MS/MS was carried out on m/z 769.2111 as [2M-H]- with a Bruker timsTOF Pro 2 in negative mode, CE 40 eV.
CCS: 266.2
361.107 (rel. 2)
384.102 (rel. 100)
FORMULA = C19H19N3O4S
FRAGMENTS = 384.102 C19H18N3O4S-
RDBE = 12
